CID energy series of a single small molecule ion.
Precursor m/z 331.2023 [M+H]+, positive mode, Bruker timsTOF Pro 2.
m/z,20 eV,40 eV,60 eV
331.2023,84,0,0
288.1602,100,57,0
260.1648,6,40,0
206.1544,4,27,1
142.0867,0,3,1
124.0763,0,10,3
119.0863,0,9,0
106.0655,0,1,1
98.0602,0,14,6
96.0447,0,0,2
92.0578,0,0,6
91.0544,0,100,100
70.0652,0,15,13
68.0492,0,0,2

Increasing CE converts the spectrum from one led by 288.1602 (C17H22NO3+) to one led by 91.0544 (C7H7+).
1. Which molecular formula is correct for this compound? C19H26N2O3
2. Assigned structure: CN1CC(C(=O)N2CCC(OCCCc3ccccc3)C2)CC1=O
